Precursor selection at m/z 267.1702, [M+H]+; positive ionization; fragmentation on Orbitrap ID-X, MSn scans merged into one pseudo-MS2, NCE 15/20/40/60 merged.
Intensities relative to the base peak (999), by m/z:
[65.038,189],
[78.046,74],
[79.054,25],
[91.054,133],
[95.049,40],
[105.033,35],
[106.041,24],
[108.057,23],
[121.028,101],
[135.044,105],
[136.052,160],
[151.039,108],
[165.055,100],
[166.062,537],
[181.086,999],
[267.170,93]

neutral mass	266.1630
precursor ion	C14H23N2O3+
fragments	181.086 C10H13O3+, 166.062 C9H10O3+, 151.039 C8H7O3+, 136.052 C8H8O2+, 135.044 C8H7O2+, 121.028 C7H5O2+, 91.054 C7H7+, 65.038 C5H5+
diagnostic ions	91.054 = benzyl/tropylium
formula	C14H22N2O3
rdbe	5
class	Phenylmethylamines
groups	methoxy, secondary amine, tertiary amine, benzene ring, piperazine
smiles	COc1ccc(CN2CCNCC2)c(OC)c1OC
name	Trimetazidine
